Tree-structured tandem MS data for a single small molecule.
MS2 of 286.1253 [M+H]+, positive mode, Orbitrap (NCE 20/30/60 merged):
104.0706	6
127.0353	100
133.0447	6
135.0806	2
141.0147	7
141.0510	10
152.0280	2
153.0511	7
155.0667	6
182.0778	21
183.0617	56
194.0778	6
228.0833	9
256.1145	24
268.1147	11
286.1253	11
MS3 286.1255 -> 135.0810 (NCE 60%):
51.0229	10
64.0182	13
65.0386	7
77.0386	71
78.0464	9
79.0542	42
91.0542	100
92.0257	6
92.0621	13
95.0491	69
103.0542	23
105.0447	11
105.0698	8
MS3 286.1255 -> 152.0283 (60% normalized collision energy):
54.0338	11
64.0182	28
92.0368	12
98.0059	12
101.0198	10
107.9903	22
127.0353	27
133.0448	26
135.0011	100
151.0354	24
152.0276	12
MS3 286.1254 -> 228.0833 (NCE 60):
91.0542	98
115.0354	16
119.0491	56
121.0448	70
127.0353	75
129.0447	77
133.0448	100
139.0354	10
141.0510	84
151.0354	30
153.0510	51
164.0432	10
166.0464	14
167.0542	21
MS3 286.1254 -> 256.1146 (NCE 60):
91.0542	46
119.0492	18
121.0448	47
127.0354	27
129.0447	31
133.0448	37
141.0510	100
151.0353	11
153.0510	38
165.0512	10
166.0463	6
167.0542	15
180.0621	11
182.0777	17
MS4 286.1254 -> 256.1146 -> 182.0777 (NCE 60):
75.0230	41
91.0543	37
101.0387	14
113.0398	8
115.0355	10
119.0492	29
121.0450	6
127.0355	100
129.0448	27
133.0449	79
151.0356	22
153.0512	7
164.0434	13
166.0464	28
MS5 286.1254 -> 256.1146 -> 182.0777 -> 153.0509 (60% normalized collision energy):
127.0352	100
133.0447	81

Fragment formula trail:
C14H18F2NO3+ -(C3H6O)-> C11H12F2NO2+
C14H18F2NO3+ -(CH2O)-> C13H16F2NO2+ -(C3H6O2)-> C10H10F2N+ -(CH3N)-> C9H7F2+
Formula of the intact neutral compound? C14H17F2NO3
Which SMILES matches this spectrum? CCOC(=O)CNC1CCOC1c1ccc(F)c(F)c1
